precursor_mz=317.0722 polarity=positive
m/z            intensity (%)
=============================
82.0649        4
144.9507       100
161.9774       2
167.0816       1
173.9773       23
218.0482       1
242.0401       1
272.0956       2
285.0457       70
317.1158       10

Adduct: [M+H]+
Neutral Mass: 316.0648
Formula: C13H17ClN2O3S
Smiles: COC(=O)N1CCC(CNC(=O)c2ccc(Cl)s2)CC1
Instrument: Orbitrap ID-X
Collision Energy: NCE 30%
